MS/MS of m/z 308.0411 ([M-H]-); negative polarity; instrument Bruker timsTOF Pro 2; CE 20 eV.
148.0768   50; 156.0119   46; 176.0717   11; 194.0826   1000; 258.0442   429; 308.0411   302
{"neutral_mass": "309.0482", "formula": "C11H13F2NO5S", "precursor_ion": "C11H12F2NO5S-", "fragments": "258.0442 C10H12NO5S-; 194.0826 C10H12NO3-; 148.0768 C9H10NO-", "smiles": "CC(O)(CNc1ccccc1S(=O)(=O)C(F)F)C(=O)O"}
